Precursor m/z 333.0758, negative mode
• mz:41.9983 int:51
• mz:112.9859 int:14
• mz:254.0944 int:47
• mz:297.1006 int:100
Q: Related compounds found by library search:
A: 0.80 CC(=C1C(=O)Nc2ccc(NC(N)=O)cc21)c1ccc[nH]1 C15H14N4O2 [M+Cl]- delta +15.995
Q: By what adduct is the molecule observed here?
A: [M+Cl]-
Q: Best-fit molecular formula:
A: C15H14N4O3
Q: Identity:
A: N2-[carbamoyl(phenyl)methyl]pyridine-2,6-dicarboxamide
Q: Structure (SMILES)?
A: NC(=O)c1cccc(C(=O)NC(C(N)=O)c2ccccc2)n1
Q: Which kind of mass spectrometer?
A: Orbitrap ID-X
Q: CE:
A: NCE 20%
